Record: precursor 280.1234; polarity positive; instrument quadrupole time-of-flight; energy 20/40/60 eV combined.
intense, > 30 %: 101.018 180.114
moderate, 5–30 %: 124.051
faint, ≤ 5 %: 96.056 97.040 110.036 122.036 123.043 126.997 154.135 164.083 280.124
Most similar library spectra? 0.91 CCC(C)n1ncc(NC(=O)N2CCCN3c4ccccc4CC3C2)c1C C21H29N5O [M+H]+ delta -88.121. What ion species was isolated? [M+H]+. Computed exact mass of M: 279.1154. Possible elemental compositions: C12H17N5OS (+2.7 ppm), C11H22ClN3OS (-3.9 ppm), C14H18ClN3O (+8.2 ppm); 21 CHNOPSFCl formulas within 10 ppm. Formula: C12H17N5OS. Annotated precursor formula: C12H18N5OS+. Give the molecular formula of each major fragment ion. 180.114 C9H14N3O+, 124.051 C5H6N3O+, 101.018 C3H5N2S+. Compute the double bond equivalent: 7. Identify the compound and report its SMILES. CC(C)(C)Cc1cc(NC(=O)Nc2nccs2)n[nH]1. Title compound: 3-[5-(2,2-dimethylpropyl)-1H-pyrazol-3-yl]-1-(1,3-thiazol-2-yl)urea.
